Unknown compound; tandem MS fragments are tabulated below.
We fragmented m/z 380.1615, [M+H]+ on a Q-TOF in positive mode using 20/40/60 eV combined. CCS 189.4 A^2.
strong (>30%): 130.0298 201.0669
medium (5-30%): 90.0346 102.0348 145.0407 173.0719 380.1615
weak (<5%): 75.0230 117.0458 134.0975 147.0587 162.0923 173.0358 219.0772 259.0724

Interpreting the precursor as [M+H]+ gives M = 380.1615 - 1.0073, i.e. 379.1542 Da.
Of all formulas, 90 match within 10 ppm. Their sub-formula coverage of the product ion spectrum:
C18H22FN3O5 -0.3 ppm, 99%
C14H21N9O2S +0.9 ppm, 98%
C11H25ClF3N7S +2.5 ppm, 83%
C21H21N3O4 +2.7 ppm, 99%
C19H18FN7O -3.9 ppm, 95%
Coverage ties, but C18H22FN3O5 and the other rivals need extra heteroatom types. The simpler C21H21N3O4 is right (+2.7 ppm; RDBE 13).
Observed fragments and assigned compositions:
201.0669 C11H9N2O2+, loss of C10H13NO2
173.0719 C10H9N2O+, loss of C11H13NO3
145.0407 C8H5N2O+, loss of C13H17NO3
130.0298 C8H4NO+, loss of C13H18N2O3
102.0348 C7H4N+, loss of C14H18N2O4
Putative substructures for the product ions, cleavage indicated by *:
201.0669 *C(=O)c1nn(CC)c(=O)c2ccccc12
173.0719 *c1nn(CC)c(=O)c2ccccc12
145.0407 *c1nn(*)c(=O)c2ccccc12
Candidate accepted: CCn1nc(C(=O)OCC(=O)Nc2c(C)cccc2C)c2ccccc2c1=O, C21H21N3O4.
